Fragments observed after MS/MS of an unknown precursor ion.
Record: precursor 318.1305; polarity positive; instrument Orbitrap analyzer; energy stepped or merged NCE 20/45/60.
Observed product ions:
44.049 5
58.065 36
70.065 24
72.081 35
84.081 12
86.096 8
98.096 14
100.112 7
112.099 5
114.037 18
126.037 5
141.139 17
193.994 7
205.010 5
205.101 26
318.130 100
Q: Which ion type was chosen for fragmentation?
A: [M+H]+
Q: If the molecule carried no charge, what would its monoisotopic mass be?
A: 317.1232
Q: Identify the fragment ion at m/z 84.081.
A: C5H10N+
Q: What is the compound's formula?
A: C13H23N3O2S2
Q: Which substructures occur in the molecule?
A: tertiary amine; sulfonamide; thiazole
Q: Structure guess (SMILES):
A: CCC1CN(C)CCCN1S(=O)(=O)c1nc(C)c(C)s1
